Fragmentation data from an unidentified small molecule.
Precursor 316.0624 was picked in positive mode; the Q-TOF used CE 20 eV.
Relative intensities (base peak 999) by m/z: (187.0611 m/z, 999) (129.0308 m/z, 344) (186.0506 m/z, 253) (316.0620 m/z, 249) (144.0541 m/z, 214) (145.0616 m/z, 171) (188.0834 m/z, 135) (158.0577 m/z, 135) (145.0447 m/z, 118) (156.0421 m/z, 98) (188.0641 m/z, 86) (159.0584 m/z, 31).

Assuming [M+Na]+, subtracting the adduct gives 316.0624 - 22.9892 = 293.0732 Da for the neutral.
Of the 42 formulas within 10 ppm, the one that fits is C14H15NO4S (+3.4 ppm, RDBE 8).
Fragment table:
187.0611 C9H10NNaO2+, loss of C5H5O2S
186.0506 C9H9NNaO2+, loss of C5H6O2S
158.0577 C8H9NNaO+, loss of C6H6O3S
156.0421 C8H7NNaO+, loss of C6H8O3S
129.0308 C7H6NaO+, loss of C7H9NO3S
Bond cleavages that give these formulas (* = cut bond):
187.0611 *CC(=O)Nc1ccccc1OC
186.0506 *CC(=O)Nc1ccccc1OC
158.0577 *CC(=O)Nc1ccccc1*
156.0421 *CC(=O)Nc1ccccc1*
Result: N-(2-methoxyphenyl)-2-[(2-methylfuran-3-yl)sulfinyl]acetamide | C14H15NO4S | COc1ccccc1NC(=O)CS(=O)c1ccoc1C
